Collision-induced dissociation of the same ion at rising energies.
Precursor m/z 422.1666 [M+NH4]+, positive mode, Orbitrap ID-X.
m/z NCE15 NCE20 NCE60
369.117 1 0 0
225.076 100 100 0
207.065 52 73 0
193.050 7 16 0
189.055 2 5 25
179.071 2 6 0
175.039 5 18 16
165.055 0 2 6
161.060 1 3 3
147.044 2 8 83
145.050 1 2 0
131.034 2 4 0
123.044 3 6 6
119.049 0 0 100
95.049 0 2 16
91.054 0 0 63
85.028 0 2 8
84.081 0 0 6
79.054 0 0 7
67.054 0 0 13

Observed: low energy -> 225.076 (C11H13O5+) base peak; high energy -> 119.049 (C8H7O+) base peak.
FORMULA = C17H24O11
CLASS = Prenol lipids / Terpene glycosides
NAME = Deacetylasperulosidic acid methyl ester
SMILES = OC1C(CO)OC(OC2OC=C(C(=O)OC)C3C(O)C=C(CO)C23)C(O)C1O
